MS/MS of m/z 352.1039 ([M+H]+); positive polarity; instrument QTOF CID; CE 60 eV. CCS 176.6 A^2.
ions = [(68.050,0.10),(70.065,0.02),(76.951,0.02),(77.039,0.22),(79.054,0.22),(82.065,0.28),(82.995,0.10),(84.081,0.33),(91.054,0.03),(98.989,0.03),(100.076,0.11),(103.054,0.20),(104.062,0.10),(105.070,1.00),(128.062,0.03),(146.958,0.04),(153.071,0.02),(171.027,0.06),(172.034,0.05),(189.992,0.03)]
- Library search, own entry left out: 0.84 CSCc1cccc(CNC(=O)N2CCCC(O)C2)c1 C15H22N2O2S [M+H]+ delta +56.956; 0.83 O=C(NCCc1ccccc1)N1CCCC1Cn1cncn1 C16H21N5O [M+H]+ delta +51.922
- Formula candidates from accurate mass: C17H21NO3S2 (+1.0 ppm), C20H12F3N3 (-4.9 ppm), C17H18FNO4S (+7.3 ppm), C10H13ClF3N9 (+9.0 ppm); 92 CHNOPSFCl formulas within 10 ppm
- Formula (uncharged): C17H21NO3S2
- Which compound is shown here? 4-[(2-methylphenyl)methoxy]-1-(thiophene-3-sulfonyl)piperidine
- Enter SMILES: Cc1ccccc1COC1CCN(S(=O)(=O)c2ccsc2)CC1
